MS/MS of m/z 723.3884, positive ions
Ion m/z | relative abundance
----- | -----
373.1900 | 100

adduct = [2M+Na]+
neutral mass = 350.1994
formula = C22H26N2O2
precursor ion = C44H52N4NaO4+
instrument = Bruker timsTOF Pro 2
collision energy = 20/40/60 eV combined
ccs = 278.0
